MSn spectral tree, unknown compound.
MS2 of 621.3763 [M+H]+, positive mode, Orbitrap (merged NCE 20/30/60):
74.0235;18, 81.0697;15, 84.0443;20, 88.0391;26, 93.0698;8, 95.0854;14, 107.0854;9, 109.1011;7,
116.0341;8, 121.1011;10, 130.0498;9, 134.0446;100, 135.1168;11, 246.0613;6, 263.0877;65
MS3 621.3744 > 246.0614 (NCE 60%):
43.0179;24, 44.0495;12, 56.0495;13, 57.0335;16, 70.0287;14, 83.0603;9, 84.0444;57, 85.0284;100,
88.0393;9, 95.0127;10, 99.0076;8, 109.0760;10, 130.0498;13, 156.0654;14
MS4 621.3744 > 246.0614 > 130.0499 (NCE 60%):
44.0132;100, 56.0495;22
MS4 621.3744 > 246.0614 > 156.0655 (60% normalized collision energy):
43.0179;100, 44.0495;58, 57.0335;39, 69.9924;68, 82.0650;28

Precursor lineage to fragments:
C33H53N2O9+ -(C24H41NO2)-> C9H12NO7+ -(C4H4O4)-> C5H8NO3+
C33H53N2O9+ -(C24H41NO2)-> C9H12NO7+ -(C2H2O4)-> C7H10NO3+
Q: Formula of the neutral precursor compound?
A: C33H52N2O9
Q: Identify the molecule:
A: GSTO-IN-2
Q: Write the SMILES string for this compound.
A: CC(CCC(=O)O)C1CCC2C3CCC4CC(OC(=O)C(CC(=O)O)NC(=O)CCC(N)C(=O)O)CCC4(C)C3CCC12C
